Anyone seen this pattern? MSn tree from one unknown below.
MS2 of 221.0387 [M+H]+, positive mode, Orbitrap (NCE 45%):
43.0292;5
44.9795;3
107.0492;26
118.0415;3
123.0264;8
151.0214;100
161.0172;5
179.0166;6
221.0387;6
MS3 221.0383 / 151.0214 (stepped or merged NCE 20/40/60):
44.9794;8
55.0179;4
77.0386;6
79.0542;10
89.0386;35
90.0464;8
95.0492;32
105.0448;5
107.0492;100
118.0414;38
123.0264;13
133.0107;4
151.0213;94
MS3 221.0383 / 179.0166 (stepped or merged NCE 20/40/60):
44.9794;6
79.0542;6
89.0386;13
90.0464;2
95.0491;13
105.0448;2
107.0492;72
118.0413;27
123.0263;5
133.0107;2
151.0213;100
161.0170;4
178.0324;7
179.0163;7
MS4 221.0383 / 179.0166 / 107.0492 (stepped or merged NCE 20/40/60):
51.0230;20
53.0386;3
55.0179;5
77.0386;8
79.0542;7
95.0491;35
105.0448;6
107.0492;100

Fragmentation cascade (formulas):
C10H9N2O2S+, minus C2H2N2O gives C8H7OS+
C10H9N2O2S+, minus CH2N2 gives C9H7O2S+
formula: C10H8N2O2S
smiles: NC1=NC(=O)C(=Cc2ccc(O)cc2)S1
